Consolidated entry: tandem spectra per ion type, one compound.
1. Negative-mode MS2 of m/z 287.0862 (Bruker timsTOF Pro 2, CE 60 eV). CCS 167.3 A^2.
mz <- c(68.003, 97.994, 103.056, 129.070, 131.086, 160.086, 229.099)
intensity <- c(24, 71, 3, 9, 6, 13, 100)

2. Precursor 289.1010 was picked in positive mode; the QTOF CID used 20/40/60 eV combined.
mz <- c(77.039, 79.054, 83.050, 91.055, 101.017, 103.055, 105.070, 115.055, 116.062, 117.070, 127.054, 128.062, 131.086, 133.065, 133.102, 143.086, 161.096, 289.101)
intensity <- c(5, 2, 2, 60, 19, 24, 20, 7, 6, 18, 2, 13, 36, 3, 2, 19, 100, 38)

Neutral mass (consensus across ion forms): 288.0935 from 287.0862 as [M-H]-, 288.0937 from 289.1010 as [M+H]+
{"formula": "C15H16N2O2S", "fragments": "from the [M+H]+ precursor, 161.096 C11H13O+; 131.086 C10H11+; 105.070 C8H9+; 103.055 C8H7+; 91.055 C7H7+", "class": "Benzenoids / Benzene and substituted derivatives", "smiles": "O=C(Nc1nccs1)C1(c2ccccc2)CCOCC1"}
